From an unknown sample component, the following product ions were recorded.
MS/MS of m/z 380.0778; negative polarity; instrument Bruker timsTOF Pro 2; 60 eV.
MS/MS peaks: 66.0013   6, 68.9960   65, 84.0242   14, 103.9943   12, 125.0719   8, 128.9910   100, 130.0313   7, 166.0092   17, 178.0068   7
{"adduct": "[M-H]-", "precursor_ion": "C15H15ClF4N3O2-", "formula": "C15H16ClF4N3O2", "rdbe": "7", "groups": "amide, tertiary amine, benzene ring, piperazine, trifluoromethyl, aryl fluoride, aryl chloride", "smiles": "O=C(CN1CCN(C(=O)c2cc(Cl)ccc2F)CC1)NCC(F)(F)F"}
